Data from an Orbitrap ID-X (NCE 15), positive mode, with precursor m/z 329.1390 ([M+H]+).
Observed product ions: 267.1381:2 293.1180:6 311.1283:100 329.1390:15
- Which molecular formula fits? C19H20O5
- Tentative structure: CC1CC(=O)C2=C(CCC3(O)C2C(=O)c2cccc(O)c2C3O)C1
- Record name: Panglimycin C
